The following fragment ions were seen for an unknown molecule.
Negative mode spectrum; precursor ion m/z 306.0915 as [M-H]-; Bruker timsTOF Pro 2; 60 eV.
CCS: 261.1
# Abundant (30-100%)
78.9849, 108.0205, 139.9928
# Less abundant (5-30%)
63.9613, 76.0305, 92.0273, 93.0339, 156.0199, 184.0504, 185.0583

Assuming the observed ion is [M-H]-, M is 306.0915 + 1.0073 = 307.0988 Da.
At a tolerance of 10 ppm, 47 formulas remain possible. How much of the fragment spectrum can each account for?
C14H17N3O3S -0.9 ppm, 100%
C10H21F3NO2PS +1.6 ppm, 96%
C8H18N7O2PS +2.4 ppm, 96%
Since C14H17N3O3S explains more fragment intensity than any rival, it was chosen (-0.9 ppm, RDBE 8).
Identify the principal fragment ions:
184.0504 C10H6N3O-, loss of C4H10O2S
108.0205 C4H2N3O-, loss of C10H14O2S
78.9849 CH3O2S-, loss of C13H13N3O
76.0305 C6H4-, loss of C8H12N3O3S
63.9613 O2S-, loss of C14H16N3O
Give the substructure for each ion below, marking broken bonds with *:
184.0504 *c1ccc(C(=O)Nc2ccn(*)n2)cc1
108.0205 *C(=O)Nc1ccn(*)n1
78.9849 *S(C)(=O)=O
76.0305 *c1ccc(*)cc1
Conclusion: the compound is CC(C)n1ccc(NC(=O)c2ccc(S(C)(=O)=O)cc2)n1, formula C14H17N3O3S.
